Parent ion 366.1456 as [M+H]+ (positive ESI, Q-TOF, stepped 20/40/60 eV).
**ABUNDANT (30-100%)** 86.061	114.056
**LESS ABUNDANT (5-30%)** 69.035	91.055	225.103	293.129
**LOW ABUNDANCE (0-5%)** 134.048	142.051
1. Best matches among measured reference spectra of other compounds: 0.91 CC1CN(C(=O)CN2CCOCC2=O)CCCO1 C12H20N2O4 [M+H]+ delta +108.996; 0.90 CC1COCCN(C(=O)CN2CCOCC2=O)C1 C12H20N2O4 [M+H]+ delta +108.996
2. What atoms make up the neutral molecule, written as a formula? C20H19N3O4
3. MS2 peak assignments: 293.129 C18H17N2O2+; 225.103 C14H13N2O+; 114.056 C5H8NO2+; 91.055 C7H7+; 86.061 C4H8NO+; 69.035 C4H5O+
4. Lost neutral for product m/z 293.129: C2H3NO2
5. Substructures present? amide, benzene ring
6. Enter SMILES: NC(=O)C1CCC(c2nc(-c3ccc(OCc4ccccc4)cc3)no2)O1
